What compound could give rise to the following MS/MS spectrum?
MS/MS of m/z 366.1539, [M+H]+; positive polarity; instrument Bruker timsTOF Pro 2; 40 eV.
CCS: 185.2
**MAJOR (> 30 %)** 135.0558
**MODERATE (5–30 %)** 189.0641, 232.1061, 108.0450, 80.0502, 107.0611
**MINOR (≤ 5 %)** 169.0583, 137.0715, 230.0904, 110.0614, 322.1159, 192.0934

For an [M+H]+ ion, the uncharged species has mass 366.1539 - 1.0073 = 365.1466 Da.
Mass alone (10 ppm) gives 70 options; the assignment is C17H18F3N5O, error +0.8 ppm, RDBE 10.
Observed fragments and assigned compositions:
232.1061 C10H13F3N3+, loss of C7H6N2O
189.0641 C8H8F3N2+, loss of C9H11N3O
135.0558 C7H7N2O+, loss of C10H12F3N3
Final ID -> Cc1ncnc(C)c1C(=O)N1CCN(c2ncccc2C(F)(F)F)CC1 | C17H18F3N5O
